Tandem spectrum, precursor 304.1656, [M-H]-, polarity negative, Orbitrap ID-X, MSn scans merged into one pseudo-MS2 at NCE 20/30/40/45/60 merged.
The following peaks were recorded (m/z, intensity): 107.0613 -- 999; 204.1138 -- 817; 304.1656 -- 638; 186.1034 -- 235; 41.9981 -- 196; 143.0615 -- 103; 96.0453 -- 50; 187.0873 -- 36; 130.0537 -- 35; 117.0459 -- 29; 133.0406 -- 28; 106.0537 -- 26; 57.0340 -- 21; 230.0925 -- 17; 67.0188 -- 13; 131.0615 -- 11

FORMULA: C16H23N3O3
GROUPS: amide; aniline nitrogen; carbamate; benzene ring; pyrrolidine
SMILES: Nc1ccccc1NC(=O)C1CCN(C(=O)OC(C)(C)C)C1
